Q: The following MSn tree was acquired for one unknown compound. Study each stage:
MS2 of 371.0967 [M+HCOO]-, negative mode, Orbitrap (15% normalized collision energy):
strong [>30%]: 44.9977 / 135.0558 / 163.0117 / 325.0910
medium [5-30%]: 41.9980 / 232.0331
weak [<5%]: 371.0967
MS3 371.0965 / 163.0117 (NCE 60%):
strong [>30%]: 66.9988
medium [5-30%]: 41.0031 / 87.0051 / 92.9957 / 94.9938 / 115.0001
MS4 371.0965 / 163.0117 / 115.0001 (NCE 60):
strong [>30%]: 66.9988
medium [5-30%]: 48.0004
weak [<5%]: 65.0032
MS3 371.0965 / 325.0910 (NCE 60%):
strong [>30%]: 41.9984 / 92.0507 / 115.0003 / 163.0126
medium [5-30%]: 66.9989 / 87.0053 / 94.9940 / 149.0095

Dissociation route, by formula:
C15H14F3N4O4-, minus CH2O2 gives C14H12F3N4O2-
Question: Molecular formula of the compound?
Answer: C14H13F3N4O2
Question: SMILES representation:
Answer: c1cccc(NC(=O)NCCn2nc(C(F)(F)F)ccc2=O)c1
